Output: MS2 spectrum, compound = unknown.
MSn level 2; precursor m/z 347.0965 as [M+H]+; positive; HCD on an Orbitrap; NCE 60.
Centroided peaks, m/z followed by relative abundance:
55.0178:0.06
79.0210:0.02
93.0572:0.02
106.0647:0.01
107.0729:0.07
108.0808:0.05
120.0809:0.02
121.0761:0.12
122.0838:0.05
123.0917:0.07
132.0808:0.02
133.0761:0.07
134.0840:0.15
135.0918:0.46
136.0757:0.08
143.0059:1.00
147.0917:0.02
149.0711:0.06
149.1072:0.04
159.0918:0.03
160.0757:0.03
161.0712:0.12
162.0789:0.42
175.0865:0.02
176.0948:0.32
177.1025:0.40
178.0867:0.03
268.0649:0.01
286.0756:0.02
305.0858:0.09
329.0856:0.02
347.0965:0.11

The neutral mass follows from [M+H]+ as 347.0965 - 1.0073 = 346.0892 Da.
Q: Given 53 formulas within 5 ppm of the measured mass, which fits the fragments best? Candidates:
C18H16ClFN2O2 +2.3 ppm, 98%
C17H16FN2O3P +2.8 ppm, 98%
C11H18N6O3S2 +3.0 ppm, 98%
C8H14ClF3N8O2 +3.4 ppm, 96%
Product-ion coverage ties C18H16ClFN2O2 with C11H18N6O3S2; formula assigned as C18H16ClFN2O2 (+2.3 ppm, RDBE 11).
Going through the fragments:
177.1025 C10H13N2O+, loss of C8H4ClFO
176.0948 C10H12N2O+, loss of C8H5ClFO
162.0789 C9H10N2O+, loss of C9H7ClFO
143.0059 C7H5ClF+, loss of C11H12N2O2
135.0918 C8H11N2+, loss of C10H6ClFO2
134.0840 C8H10N2+, loss of C10H7ClFO2
121.0761 C7H9N2+, loss of C11H8ClFO2
Solution: 2-(2-CHLORO-6-FLUOROPHENYL)-N-(1-METHYL-2-OXO-1,2,3,4-TETRAHYDROQUINOLIN-6-YL)ACETAMIDE (C18H16ClFN2O2), SMILES CN1C(=O)CCc2cc(NC(=O)Cc3c(F)cccc3Cl)ccc21.
